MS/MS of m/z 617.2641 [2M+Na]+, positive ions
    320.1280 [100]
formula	C15H20FNO4
instrument	Bruker timsTOF Pro 2
collision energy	stepped 20/40/60 eV
ccs	240.4
